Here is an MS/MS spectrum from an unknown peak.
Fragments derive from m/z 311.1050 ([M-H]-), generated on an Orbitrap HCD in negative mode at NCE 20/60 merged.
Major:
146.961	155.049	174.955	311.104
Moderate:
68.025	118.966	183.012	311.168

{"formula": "C18H12N6", "smiles": "c1cncc(-c2ccnc3nc(-c4c[nH]c5ccccc45)nn23)c1"}
